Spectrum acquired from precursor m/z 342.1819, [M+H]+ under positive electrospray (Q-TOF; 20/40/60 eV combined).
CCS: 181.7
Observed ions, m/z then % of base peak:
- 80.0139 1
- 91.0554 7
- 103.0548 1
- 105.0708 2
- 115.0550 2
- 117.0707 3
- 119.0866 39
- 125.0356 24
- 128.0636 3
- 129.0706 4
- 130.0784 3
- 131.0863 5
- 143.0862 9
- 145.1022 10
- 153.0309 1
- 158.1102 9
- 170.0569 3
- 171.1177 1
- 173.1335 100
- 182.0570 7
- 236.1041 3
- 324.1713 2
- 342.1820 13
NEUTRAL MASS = 341.1739
FORMULA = C19H23N3O3
GROUPS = carboxylic acid, amide, benzene ring, piperidine, pyrazole
SMILES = Cc1cccc(C2CCCCN2C(=O)Cn2cc(C(=O)O)cn2)c1C
NAME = 1-{2-[2-(2,3-dimethylphenyl)piperidin-1-yl]-2-oxoethyl}-1H-pyrazole-4-carboxylic acid
